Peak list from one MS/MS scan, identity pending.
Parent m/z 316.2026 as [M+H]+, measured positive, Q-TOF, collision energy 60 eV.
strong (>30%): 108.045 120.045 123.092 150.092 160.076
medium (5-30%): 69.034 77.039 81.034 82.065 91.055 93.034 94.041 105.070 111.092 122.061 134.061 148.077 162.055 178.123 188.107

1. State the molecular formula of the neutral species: C18H25N3O2
2. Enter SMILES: CCOc1ccc(NC(=O)C(C)Cn2nc(C)c(C)c2C)cc1
